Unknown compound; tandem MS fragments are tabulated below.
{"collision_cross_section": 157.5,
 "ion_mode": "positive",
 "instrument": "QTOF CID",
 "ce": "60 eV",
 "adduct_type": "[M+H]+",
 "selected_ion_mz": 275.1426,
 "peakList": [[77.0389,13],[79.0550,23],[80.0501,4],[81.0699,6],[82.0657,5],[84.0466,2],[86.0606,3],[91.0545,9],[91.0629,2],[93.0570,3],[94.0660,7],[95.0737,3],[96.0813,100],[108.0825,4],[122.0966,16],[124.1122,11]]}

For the [M+H]+ case the neutral comes to 275.1426 - 1.0073 = 274.1353 Da.
Taking C12H22N2O3S from the 19 candidates at 10 ppm (+0.8 ppm error, RDBE 3).
Formulas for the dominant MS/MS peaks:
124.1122 C8H14N+, loss of C4H9NO3S
122.0966 C8H12N+, loss of C4H11NO3S
96.0813 C6H10N+, loss of C6H13NO3S
79.0550 C6H7+, loss of C6H16N2O3S
77.0389 C6H5+, loss of C6H18N2O3S
Fragment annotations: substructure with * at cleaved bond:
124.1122 *N1CCCC2CCCC21
122.0966 *N1CCCC2CCCC21
79.0550 *CC1CCCC1*
The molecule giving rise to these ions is O=S(=O)(N1CCOCC1)N1CCCC2CCCC21 (C12H22N2O3S).
